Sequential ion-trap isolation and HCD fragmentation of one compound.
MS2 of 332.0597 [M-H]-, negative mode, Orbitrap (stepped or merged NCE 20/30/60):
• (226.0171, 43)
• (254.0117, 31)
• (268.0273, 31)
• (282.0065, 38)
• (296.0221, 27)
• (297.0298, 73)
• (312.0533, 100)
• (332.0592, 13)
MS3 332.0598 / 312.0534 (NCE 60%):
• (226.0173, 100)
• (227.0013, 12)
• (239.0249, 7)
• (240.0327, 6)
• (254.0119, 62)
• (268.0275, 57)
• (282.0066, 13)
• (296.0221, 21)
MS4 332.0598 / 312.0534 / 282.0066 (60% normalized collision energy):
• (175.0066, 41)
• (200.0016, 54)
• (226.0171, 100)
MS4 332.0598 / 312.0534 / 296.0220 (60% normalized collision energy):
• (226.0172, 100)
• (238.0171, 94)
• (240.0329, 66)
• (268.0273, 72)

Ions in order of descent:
C16H12ClFN3O2-, minus FH gives C16H11ClN3O2-, minus C2H6 gives C14H5ClN3O2-
C16H12ClFN3O2-, minus FH gives C16H11ClN3O2-, minus CH4 gives C15H7ClN3O2-
Formula: C16H13ClFN3O2
Smiles: COc1cc2ncnc(Nc3ccc(Cl)cc3F)c2cc1OC
